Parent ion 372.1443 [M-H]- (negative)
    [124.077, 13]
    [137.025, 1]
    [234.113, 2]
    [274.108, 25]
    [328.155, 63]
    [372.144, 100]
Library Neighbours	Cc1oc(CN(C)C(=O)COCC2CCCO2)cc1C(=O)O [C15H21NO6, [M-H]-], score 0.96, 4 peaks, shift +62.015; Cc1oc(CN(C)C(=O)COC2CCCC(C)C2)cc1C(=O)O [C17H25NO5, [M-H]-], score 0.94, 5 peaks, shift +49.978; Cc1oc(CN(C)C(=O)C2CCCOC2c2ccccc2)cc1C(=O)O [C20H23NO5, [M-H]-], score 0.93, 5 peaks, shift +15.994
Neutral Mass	373.1525
Formula	C20H23NO6
Fragments	328.155 C19H22NO4-; 274.108 C15H16NO4-; 124.077 C7H10NO-
Neutral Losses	CO2 (carbon dioxide) to 328.155
Smiles	Cc1oc(CN(C)C(=O)CCc2ccc3c(c2)OCCCO3)cc1C(=O)O
Instrument	Bruker timsTOF Pro 2
Collision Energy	20 eV
Ccs	195.8
